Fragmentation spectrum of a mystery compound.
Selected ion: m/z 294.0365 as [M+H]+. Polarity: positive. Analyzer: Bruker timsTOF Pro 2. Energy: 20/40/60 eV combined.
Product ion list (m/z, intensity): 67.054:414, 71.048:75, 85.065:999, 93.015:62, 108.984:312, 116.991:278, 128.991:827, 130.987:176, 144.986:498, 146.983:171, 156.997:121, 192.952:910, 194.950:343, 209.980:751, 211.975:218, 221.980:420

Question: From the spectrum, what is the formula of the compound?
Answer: C11H13ClFNO3S
Question: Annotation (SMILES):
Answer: O=S(=O)(NCC1CCCO1)c1ccc(Cl)cc1F
